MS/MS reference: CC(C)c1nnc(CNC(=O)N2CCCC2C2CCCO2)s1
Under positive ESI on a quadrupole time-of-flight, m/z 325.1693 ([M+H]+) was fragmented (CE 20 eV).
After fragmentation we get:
325.1700,0.180 184.0543,0.216 168.1022,0.313 142.1230,1.000 140.1074,0.175 124.1121,0.021
CCS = 177.4
